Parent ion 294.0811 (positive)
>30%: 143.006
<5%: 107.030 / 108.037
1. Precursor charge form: [M+H]+
2. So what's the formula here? C14H13ClFN3O
3. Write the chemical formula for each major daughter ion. 143.006 C7H5ClF+; 107.030 C7H4F+
4. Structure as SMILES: Cc1cnc(C(=O)N(C)Cc2c(F)cccc2Cl)cn1
5. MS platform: Bruker timsTOF Pro 2
6. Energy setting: 40 eV
7. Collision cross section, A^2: 160.1
